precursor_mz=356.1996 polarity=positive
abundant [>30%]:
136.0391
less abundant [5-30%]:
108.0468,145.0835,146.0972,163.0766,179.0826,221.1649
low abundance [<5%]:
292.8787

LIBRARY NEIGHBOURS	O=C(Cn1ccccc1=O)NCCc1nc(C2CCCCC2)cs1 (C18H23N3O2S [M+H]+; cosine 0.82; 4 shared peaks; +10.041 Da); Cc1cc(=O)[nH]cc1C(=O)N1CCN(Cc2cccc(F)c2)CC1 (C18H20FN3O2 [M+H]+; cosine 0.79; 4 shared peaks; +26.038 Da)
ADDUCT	[M+H]+
NEUTRAL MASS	355.1896
FORMULA	C20H25N3O3
GROUPS	amide, tertiary amine, benzene ring, pyridine, morpholine
SMILES	Cc1ccc(C(=O)N(C)CC2OCCN(C)C2c2ccccc2)c(=O)[nH]1
INSTRUMENT	Bruker timsTOF Pro 2
COLLISION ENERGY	stepped 20/40/60 eV
CCS	190.5
